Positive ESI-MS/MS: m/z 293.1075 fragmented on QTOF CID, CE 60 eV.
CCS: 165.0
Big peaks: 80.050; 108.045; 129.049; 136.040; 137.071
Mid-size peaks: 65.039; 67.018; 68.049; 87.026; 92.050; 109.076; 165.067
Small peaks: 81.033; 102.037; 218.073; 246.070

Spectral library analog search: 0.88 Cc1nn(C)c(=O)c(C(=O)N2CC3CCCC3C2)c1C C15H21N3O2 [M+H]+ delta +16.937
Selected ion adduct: [M+H]+
Possible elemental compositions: C13H16N4O2S (+2.8 ppm), C9H16N4O7 (-5.7 ppm), C15H14F2N2O2 (-7.2 ppm); 39 CHNOPSFCl formulas within 10 ppm
So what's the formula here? C13H16N4O2S
Structural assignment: Cc1nc(NC(=O)c2c(C)c(C)nn(C)c2=O)sc1C
